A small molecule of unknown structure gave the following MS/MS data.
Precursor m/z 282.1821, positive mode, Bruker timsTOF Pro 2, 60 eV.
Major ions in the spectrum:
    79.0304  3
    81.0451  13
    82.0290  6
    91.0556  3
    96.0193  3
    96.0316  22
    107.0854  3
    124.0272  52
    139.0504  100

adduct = [M+H]+
precursor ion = C14H24N3O3+
fragments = 139.0504 C6H7N2O2+, 124.0272 C5H4N2O2+, 96.0316 C4H4N2O+
formula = C14H23N3O3
groups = amide; alcohol; methoxy; pyrazole
smiles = COc1cc(C(=O)NCC2(O)CCCC2(C)C)nn1C
